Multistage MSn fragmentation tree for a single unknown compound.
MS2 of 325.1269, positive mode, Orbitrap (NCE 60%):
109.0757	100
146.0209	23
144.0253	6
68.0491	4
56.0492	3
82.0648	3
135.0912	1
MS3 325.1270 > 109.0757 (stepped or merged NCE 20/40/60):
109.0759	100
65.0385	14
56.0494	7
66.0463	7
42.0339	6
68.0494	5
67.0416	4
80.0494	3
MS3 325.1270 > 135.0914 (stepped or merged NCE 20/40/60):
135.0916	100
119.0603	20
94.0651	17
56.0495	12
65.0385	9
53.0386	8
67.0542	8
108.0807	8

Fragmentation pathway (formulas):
C15H16F3N4O+ -(C9H7F3N2O)-> C6H9N2+
C15H16F3N4O+ -(C7H5F3N2O)-> C8H11N2+
{"adduct": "[M+H]+", "formula": "C15H15F3N4O", "smiles": "Cn1ncc2c1CCCN(C(=O)c1ncccc1C(F)(F)F)C2"}
